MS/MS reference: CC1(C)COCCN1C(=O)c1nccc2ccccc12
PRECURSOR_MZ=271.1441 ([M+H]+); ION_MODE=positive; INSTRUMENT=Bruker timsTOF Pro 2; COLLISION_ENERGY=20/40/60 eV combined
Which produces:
**W ≤ 5 %** 77.039 [C6H5+] / 182.097 / 253.134 [C16H17N2O+]
**M 5–30 %** 101.039 / 156.056 / 271.144 [C16H19N2O2+]
**S > 30 %** 128.050 [C9H6N+] / 155.061 [C10H7N2+] / 199.087 [C12H11N2O+]
Ion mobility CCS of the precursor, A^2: 161.9
